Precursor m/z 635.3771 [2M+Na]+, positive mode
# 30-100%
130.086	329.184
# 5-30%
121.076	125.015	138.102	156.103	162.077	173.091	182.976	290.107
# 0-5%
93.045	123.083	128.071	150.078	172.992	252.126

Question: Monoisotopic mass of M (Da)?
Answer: 306.1943
Question: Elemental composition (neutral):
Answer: C17H26N2O3
Question: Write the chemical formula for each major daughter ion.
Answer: 329.184 C17H26N2NaO3+, 130.086 C6H12NO2+, 121.076 C7H9N2+
Question: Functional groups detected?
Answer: methoxy; urea; benzene ring; morpholine
Question: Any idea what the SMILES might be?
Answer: COCc1ccccc1CNC(=O)N1CC(C)OC(C)(C)C1
Question: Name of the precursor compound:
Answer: N-{[2-(methoxymethyl)phenyl]methyl}-2,2,6-trimethylmorpholine-4-carboxamide
Question: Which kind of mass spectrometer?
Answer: Bruker timsTOF Pro 2
Question: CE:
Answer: 60 eV
Question: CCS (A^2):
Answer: 241.2
